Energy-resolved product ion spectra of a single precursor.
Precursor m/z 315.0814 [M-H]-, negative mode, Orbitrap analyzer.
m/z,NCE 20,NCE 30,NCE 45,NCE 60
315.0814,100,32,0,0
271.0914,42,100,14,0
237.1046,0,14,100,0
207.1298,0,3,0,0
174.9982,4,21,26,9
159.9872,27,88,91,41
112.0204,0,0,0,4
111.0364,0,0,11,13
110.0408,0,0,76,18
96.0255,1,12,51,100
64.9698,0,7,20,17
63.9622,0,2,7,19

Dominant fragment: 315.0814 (C13H16FN2O4S-) at low energy, 96.0255 (C5H3FN-) at high energy.
Question: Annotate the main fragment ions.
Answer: 271.0914 C12H16FN2O2S-, 174.9982 C5H4FN2O2S-, 159.9872 C5H3FNO2S-, 96.0255 C5H3FN-, 64.9698 HO2S-, 63.9622 O2S-
Question: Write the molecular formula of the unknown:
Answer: C13H17FN2O4S
Question: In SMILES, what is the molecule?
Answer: CCC1(C(=O)O)CCN(S(=O)(=O)c2cncc(F)c2)CC1
